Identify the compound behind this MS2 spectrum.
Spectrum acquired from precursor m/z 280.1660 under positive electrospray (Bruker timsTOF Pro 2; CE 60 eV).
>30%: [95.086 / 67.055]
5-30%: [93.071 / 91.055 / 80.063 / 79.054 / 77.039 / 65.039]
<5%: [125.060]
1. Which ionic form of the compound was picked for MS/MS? [M+H]+
2. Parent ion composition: C14H22N3O3+
3. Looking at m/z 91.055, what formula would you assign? C7H7+
4. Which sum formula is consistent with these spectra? C14H21N3O3
5. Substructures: amide; methoxy
6. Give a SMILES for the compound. COCCC1(C(=O)Nc2nccn(C)c2=O)CCCC1
